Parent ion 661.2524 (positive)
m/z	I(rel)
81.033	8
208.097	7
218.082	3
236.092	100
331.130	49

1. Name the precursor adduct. [2M+H]+
2. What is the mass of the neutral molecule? 330.1216
3. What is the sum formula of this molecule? C17H18N2O5
4. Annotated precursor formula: C34H37N4O10+
5. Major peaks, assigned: 331.130 C17H19N2O5+, 236.092 C12H14NO4+, 208.097 C11H14NO3+, 81.033 C5H5O+
6. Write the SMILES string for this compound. O=C(O)C1CCCN(C(=O)c2ccc(Cn3ccccc3=O)o2)C1
7. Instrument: Bruker timsTOF Pro 2
8. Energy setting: 20/40/60 eV combined
9. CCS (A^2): 235.9
